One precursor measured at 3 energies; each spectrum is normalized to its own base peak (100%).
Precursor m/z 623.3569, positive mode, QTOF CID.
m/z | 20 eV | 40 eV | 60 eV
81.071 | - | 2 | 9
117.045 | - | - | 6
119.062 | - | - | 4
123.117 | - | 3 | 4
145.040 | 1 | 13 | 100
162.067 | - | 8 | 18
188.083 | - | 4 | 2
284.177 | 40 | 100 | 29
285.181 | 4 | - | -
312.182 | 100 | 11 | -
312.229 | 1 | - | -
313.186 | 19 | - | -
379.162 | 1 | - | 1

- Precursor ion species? [2M+H]+
- What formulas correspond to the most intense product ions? 312.182 C17H22N5O+
- Which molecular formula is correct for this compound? C17H21N5O
- Proposed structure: CC1CC2CCCCC2N1C(=O)c1cccc(-n2cnnn2)c1
